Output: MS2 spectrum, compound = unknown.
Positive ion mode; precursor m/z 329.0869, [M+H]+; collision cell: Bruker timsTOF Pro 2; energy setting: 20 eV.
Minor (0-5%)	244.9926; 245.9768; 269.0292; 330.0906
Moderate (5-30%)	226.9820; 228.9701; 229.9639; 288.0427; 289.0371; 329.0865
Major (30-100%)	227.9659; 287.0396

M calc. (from [M+H]+): 329.0869 - 1.0073 = 328.0796 Da
The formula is C14H21BrN2O2 (+3.0 ppm, RDBE 5).
Observed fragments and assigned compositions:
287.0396 C11H16BrN2O2+, loss of propene (C3H6)
269.0292 C11H14BrN2O+, loss of C3H8O
227.9659 C8H7BrNO2+, loss of C6H15N
226.9820 C8H8BrN2O+, loss of C6H14O
Solution: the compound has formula C14H21BrN2O2 and SMILES CC(C)N(C(=O)c1cc(Br)c(C)n(C)c1=O)C(C)C.
